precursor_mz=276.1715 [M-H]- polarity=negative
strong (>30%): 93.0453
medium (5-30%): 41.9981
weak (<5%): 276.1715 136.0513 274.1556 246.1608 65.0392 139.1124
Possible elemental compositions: C15H23N3O2 (-0.9 ppm), C10H24ClN7 (+2.2 ppm), C8H20FN9O (+4.7 ppm); 4 CHNOPSFCl formulas within 5 ppm. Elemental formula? C15H23N3O2. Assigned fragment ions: 93.0453 C5H5N2-, 41.9981 CNO-. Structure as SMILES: Cc1nnccc1C(=O)NC1(CO)CCCCCCC1. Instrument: Orbitrap ID-X. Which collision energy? 45% (normalized).
